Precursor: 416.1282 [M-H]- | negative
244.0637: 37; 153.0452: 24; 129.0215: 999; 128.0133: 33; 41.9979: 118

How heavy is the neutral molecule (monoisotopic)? 417.1356. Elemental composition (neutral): C23H20ClN5O. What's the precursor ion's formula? C23H19ClN5O-. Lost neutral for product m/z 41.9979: C22H19ClN4. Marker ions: 41.9979 = cyanate. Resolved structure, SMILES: Cc1nn(Cc2cccc(C(=O)NN=Cc3cccc4cccnc34)c2)c(C)c1Cl. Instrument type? Orbitrap ID-X. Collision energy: NCE 60.
